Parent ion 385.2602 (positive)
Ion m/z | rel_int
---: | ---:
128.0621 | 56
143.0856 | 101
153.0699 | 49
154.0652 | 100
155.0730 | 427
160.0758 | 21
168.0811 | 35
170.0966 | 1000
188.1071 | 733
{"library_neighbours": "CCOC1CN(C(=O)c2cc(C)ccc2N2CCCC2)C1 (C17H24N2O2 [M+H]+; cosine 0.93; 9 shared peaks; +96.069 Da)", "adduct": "[M+H]+", "neutral_mass": "384.2525", "candidate_formulas": "C22H32N4O2 (+1.0 ppm), C18H37FO7 (+1.5 ppm), C14H36N6O4S (+2.7 ppm); 19 CHNOPSFCl formulas within 5 ppm", "formula": "C22H32N4O2", "smiles": "Cc1ccc(N2CCCC2)c(C(=O)NC2CCN(C3CCN(C)C3=O)CC2)c1", "instrument": "Orbitrap ID-X", "collision_energy": "NCE 60%"}
